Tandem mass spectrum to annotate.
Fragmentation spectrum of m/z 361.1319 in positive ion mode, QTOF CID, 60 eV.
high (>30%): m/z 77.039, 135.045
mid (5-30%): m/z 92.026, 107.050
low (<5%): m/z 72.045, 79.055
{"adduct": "[M+H]+", "neutral_mass": "360.1241", "precursor_ion": "C19H22ClN2O3+", "fragments": "135.045 C8H7O2+, 107.050 C7H7O+, 79.055 C6H7+, 77.039 C6H5+", "diagnostic_ions": "135.045 = methylenedioxybenzyl or methoxybenzoyl, 77.039 = phenyl", "formula": "C19H21ClN2O3", "rdbe": "10", "groups": "amide, methoxy, benzene ring, aryl chloride", "smiles": "c1(NC(=O)c2ccc(OC)cc2)ccc(C(=O)N(CC)CC)c(Cl)c1"}
